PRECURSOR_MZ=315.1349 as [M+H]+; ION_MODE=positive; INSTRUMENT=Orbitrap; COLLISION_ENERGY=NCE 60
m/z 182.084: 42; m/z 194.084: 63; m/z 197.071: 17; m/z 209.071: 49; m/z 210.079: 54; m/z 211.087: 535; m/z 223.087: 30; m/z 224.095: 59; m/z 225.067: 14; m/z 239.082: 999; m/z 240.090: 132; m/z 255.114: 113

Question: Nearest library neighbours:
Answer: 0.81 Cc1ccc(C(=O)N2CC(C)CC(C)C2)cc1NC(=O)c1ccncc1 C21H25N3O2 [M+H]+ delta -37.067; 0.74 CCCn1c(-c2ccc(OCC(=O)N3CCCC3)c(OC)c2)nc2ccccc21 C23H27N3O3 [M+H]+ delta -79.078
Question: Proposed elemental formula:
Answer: C17H18N2O4
Question: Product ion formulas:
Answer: 255.114 C15H15N2O2+; 240.090 C14H12N2O2+; 239.082 C14H11N2O2+; 211.087 C13H11N2O+; 194.084 C13H10N2+
Question: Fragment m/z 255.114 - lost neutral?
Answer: C2H4O2
Question: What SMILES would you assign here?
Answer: c1(C(=O)OC)ncc2[nH]c3cc(OC)c(OC)cc3c2c1CC
Question: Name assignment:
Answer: DMCM
